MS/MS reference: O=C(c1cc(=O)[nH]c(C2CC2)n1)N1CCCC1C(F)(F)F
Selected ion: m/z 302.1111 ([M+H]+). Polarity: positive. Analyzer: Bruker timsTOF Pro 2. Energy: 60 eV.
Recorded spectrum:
Tall at m/z 68.0498 [C4H6N+] / 135.0565.
Medium at m/z 68.0132 [C3H2NO+] / 91.0350 [C4H5F2+] / 103.0347 [C5H5F2+] / 138.0528 [C5H7F3N+] / 140.0691 [C5H9F3N+].
Short at m/z 67.0411 [C4H5N+] / 83.0288 [C5H4F+] / 93.0449 [C5H5N2+] / 98.0401 [C5H5FN+] / 103.0392 / 107.0610 / 117.0439 [C7H5N2+] / 125.0069 / 138.0638 / 187.0639.
CCS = 165.7
